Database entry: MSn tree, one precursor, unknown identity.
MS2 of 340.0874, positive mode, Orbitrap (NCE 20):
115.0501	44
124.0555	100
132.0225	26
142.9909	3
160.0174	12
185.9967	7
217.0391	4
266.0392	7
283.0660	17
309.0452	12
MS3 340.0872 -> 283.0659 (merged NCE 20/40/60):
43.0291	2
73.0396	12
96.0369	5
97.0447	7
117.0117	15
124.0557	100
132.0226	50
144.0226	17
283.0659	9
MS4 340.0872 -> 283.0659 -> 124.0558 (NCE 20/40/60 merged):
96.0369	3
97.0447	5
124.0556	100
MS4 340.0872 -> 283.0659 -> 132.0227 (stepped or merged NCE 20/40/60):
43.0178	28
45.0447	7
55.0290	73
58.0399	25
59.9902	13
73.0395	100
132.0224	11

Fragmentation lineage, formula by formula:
C13H15FN5O3S+ -(C2H3NO)-> C11H12FN4O2S+ -(C4H5N3O2S)-> C7H7FN+
C13H15FN5O3S+ -(C2H3NO)-> C11H12FN4O2S+ -(C8H6FNO)-> C3H6N3OS+
Selected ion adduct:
[M+H]+
Which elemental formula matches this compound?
C13H14FN5O3S
What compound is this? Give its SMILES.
CNC(=O)NC(=O)CSc1nnc(CNc2ccc(F)cc2)o1
Annotated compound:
N-[({5-[(4-fluoroanilino)methyl]-1,3,4-oxadiazol-2-yl}sulfanyl)acetyl]-N'-methylurea
